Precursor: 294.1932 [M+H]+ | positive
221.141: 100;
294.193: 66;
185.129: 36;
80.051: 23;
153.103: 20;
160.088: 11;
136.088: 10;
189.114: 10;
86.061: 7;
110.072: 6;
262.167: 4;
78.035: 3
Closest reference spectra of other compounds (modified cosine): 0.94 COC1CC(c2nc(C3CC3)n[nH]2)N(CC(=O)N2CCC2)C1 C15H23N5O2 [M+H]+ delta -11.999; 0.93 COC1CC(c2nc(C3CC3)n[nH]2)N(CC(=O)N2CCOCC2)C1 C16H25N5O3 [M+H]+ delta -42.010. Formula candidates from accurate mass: C14H23N5O2 (+2.6 ppm), C14H31NOS2 (+4.2 ppm), C9H24ClN9 (+5.5 ppm); 9 CHNOPSFCl formulas within 10 ppm. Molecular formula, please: C14H23N5O2. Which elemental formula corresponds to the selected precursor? C14H24N5O2+. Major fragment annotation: 221.141 C11H17N4O+, 185.129 C9H17N2O2+, 160.088 C9H10N3+, 153.103 C8H13N2O+, 80.051 C5H6N+. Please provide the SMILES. CCNC(=O)CN1CC(OC)CC1c1nc(C2CC2)n[nH]1. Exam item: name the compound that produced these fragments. 2-[(2S,4R)-2-(3-cyclopropyl-1H-1,2,4-triazol-5-yl)-4-methoxypyrrolidin-1-yl]-N-ethylacetamide. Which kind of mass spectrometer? Bruker timsTOF Pro 2. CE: stepped 20/40/60 eV. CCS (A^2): 173.0.
